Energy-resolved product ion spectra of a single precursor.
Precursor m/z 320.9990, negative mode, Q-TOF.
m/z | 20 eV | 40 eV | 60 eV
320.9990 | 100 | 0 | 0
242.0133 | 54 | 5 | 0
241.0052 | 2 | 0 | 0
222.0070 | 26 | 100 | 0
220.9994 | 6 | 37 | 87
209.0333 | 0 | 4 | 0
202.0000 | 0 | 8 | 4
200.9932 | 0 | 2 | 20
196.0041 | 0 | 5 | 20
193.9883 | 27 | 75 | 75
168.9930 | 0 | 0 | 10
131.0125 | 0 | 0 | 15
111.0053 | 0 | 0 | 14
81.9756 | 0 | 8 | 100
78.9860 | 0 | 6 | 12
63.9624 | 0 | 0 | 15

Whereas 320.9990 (C11H8F3N2O2S2-) is the most intense fragment under gentle conditions, 81.9756 (C3NS-) prevails under harsh ones.
Precursor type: [M-H]-. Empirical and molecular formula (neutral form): C11H9F3N2O2S2. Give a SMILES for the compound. CS(=O)(=O)Nc1ncc(Cc2ccc(F)c(F)c2F)s1.
